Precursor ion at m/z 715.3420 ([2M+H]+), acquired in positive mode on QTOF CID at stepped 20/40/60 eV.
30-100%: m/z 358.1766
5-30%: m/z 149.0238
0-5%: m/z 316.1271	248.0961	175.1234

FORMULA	C19H23N3O4
FRAGMENTS	358.1766 C19H24N3O4+; 175.1234 C11H15N2+; 149.0238 C8H5O3+
NAME	[(3S,4R)-1-(1,3-dioxaindane-4-carbonyl)-4-[1-(propan-2-yl)-1H-pyrazol-4-yl]pyrrolidin-3-yl]methanol
SMILES	CC(C)n1cc(C2CN(C(=O)c3cccc4c3OCO4)CC2CO)cn1
